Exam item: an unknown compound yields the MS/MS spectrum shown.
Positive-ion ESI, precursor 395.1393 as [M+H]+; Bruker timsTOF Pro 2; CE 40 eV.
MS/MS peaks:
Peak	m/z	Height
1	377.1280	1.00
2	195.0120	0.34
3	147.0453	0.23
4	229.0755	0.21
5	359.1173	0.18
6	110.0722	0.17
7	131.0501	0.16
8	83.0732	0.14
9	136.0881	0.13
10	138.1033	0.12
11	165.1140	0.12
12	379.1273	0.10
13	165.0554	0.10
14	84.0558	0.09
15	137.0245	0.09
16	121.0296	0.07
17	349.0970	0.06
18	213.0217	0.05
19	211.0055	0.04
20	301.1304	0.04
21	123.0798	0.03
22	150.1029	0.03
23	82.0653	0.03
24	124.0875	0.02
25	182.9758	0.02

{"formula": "C17H22N4O5S", "smiles": "CCOc1ccc(S(=O)(=O)N2CCCC(c3nncn3C)C2)cc1C(=O)O"}
